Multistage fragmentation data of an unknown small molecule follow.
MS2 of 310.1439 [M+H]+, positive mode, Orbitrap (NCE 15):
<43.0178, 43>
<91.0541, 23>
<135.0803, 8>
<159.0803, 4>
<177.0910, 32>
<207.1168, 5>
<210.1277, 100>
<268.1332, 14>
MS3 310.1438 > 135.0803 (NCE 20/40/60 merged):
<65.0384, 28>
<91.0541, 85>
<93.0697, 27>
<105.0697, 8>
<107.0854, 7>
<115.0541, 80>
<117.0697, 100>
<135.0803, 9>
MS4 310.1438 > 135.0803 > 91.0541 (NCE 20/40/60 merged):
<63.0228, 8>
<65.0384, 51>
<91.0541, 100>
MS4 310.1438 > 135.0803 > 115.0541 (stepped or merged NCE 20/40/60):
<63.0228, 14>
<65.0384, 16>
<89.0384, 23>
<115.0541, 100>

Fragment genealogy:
C19H20NO3+ -(C10H9NO2)-> C9H11O+ -(C2H4O)-> C7H7+
C19H20NO3+ -(C10H9NO2)-> C9H11O+ -(H4O)-> C9H7+
- Identify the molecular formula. C19H19NO3
- Inferred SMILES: CC(=O)OC1C(=O)N(Cc2ccccc2)C1c1ccc(C)cc1
